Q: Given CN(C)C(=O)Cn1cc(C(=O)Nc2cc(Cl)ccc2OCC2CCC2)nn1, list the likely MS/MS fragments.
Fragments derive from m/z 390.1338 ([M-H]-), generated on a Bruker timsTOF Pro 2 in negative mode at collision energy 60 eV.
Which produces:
<mz>218.995 206.996 205.987 194.001 193.017 192.993 191.001 184.033 184.028 180.995 179.986 164.999 156.035 151.990 140.999 136.027 126.996 123.056 116.014 111.001</mz>
<int>39 80 101 120 260 75 542 40 245 66 377 750 112 162 999 54 63 72 85 47</int>
<ann>"" "" "" "C9H5ClNO2-" "" "" "" "" "" "" "C8H3ClNO2-" "" "" "C7H3ClNO-" "" "" "C6H4ClO-" "" "C7H2NO-" "C6H4Cl-"</ann>
